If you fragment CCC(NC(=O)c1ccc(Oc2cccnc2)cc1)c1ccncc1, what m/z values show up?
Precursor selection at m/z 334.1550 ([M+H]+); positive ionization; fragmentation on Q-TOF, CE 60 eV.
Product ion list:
77.038 (2) / 78.034 (8) / 80.050 (45) / 89.039 (2) / 93.057 (3) / 106.066 (8) / 107.061 (100) / 108.081 (4)
115.054 (50) / 120.080 (4) / 121.029 (5) / 121.076 (5) / 140.051 (2) / 141.058 (53) / 142.065 (45) / 169.052 (6)
170.060 (17) / 171.067 (13) / 198.056 (51)
